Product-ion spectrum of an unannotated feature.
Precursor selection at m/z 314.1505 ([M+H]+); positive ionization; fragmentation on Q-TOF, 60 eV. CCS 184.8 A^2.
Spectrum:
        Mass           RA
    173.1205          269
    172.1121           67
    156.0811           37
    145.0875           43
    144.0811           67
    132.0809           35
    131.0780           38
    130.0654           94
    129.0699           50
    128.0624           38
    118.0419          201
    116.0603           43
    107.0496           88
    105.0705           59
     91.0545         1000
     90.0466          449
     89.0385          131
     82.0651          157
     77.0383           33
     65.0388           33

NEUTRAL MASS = 313.1426
PRECURSOR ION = C17H20N3O3+
FRAGMENTS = 173.1205 C12H15N+; 91.0545 C7H7+; 90.0466 C7H6+
FORMULA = C17H19N3O3
RDBE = 10
SMILES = O=C(O)C1CCCCN1C(=O)c1ccc(Cn2ccnc2)cc1
